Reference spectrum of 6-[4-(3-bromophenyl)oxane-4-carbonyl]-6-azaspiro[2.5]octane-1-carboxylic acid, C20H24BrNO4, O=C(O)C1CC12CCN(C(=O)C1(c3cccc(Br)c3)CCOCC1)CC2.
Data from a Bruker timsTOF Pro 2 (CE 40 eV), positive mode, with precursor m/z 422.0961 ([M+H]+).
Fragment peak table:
116.0629 ... 0.24
130.0785 ... 0.65
138.0908 ... 0.23
142.0787 ... 0.78
168.9657 ... 0.56
182.9812 ... 0.27
184.9792 ... 0.35
194.9804 ... 0.30
208.9973 ... 0.37
220.9979 ... 0.29
239.0080 ... 1.00
CCS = 188.2
